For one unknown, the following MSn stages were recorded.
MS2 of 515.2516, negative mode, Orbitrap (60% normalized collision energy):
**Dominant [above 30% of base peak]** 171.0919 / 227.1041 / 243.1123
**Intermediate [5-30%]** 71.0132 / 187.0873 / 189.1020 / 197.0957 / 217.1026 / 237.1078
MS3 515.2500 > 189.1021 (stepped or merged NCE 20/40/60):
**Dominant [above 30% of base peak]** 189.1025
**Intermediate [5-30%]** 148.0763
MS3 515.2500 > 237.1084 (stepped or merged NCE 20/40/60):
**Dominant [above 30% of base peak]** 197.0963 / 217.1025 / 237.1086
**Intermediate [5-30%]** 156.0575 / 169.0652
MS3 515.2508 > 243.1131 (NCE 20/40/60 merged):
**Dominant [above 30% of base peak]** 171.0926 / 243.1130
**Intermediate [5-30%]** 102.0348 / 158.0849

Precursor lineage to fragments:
C29H34F3N2O3- -(C18H21F3O2)-> C11H13N2O-
C29H34F3N2O3- -(C15H19F3O)-> C14H15N2O2-
adduct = [M-H]-
formula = C29H35F3N2O3
smiles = CCc1cc(C(C)=NOCc2ccc(C3CCCCC3)c(C(F)(F)F)c2)ccc1CN1CC(C(=O)O)C1
name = Siponimod
